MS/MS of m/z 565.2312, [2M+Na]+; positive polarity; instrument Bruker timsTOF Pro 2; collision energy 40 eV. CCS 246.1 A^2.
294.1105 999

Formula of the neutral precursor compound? C16H17NO3
Assign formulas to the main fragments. 294.1105 C16H17NNaO3+
